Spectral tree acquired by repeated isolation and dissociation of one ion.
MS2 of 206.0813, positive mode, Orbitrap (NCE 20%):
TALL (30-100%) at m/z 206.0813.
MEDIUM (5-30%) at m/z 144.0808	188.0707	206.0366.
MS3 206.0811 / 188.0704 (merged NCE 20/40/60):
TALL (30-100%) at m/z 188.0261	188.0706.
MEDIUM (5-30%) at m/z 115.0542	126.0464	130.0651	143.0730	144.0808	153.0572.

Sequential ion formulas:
C11H12NO3+, minus H2O gives C11H10NO2+
Adduct	[M+H]+
Formula	C11H11NO3
Smiles	O=C1CCCc2cc(C(=O)O)ccc2N1
